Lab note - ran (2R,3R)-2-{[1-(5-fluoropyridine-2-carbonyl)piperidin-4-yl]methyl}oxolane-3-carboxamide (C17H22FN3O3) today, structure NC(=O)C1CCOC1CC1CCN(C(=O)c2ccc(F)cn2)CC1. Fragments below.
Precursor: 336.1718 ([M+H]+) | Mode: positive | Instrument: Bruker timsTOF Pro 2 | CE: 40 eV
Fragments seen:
124.0198 / 100% = C6H3FNO+
96.0250 / 81% = C5H3FN+
153.0463 / 28% = C7H6FN2O+
93.0706 / 12%
319.1456 / 11% = C17H20FN2O3+
251.1195 / 10% = C13H16FN2O2+
205.0777 / 10% = C11H10FN2O+
91.0549 / 9%
Collision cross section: 171.0
